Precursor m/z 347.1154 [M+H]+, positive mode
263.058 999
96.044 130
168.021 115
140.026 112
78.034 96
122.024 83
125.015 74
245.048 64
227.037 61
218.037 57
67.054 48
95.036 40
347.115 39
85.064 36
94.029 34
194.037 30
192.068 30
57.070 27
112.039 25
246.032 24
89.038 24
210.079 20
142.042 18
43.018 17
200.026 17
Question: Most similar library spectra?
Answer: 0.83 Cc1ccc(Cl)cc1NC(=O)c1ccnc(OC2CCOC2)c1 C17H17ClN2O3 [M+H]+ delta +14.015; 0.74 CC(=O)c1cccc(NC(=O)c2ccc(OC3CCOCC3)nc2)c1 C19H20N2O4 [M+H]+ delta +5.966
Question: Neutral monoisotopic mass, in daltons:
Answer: 346.1084
Question: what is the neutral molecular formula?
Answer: C18H19ClN2O3
Question: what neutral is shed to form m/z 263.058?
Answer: C5H8O
Question: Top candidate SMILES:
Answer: Cc1ccc(Cl)cc1NC(=O)c1ccc(OC2CCOCC2)nc1
Question: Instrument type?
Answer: Orbitrap ID-X, MSn scans merged into one pseudo-MS2
Question: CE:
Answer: stepped or merged NCE 15/20/40/60
